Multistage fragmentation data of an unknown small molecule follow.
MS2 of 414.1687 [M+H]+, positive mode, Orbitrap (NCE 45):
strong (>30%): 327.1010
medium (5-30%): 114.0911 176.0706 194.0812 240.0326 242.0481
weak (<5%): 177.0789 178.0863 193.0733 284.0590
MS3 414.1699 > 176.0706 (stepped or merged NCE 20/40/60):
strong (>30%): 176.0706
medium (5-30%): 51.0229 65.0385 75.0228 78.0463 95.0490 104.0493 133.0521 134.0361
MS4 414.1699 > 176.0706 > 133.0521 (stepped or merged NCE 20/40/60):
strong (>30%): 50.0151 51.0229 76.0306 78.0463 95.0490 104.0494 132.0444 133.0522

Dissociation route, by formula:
C18H28N3O6S+ -(C8H18N2O4S)-> C10H10NO2+ -(C2H3O)-> C8H7NO+
formula: C18H27N3O6S
smiles: COc1ccc(S(=O)(=O)N2CCOCC2)cc1C(=O)NCCN1CCOCC1
